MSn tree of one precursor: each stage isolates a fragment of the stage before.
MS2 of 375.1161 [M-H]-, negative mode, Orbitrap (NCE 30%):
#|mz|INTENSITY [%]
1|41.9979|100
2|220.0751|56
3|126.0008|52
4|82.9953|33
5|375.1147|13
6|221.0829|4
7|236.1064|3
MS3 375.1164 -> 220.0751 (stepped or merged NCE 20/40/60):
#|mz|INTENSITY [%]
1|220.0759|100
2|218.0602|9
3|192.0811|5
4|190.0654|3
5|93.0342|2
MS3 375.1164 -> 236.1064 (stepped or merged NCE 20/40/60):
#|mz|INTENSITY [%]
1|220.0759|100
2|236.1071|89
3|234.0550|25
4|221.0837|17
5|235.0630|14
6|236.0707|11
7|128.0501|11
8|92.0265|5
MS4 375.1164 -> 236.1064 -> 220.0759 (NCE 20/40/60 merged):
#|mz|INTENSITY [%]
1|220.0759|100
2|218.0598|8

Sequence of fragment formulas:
C22H19N2O2S- -(C7H9NOS)-> C15H10NO-
C22H19N2O2S- -(C6H5NOS)-> C16H14NO- -(CH4)-> C15H10NO-
Q: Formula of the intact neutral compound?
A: C22H20N2O2S
Q: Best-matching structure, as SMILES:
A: c1cc(OC)ccc1C(CNC(=O)c1cccs1)c1c[nH]c2ccccc12
